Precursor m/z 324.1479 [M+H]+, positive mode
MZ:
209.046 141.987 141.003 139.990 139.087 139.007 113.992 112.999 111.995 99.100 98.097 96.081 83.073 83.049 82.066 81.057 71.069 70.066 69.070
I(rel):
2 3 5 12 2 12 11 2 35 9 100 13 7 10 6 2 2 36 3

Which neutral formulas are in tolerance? C16H22ClN3O2 (+1.8 ppm), C14H18FN5O3 (+3.9 ppm), C14H26FNO2S2 (+5.3 ppm); 35 CHNOPSFCl formulas within 10 ppm
Which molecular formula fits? C16H22ClN3O2
RDBE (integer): 7
Substructure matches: amide; tertiary amine; pyridine; piperidine; aryl chloride
Structure, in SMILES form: C1COCC1CN1CCC(NC(=O)c2cc(Cl)ccn2)CC1
Which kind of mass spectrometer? Bruker timsTOF Pro 2
Energy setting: 60 eV
CCS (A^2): 177.5
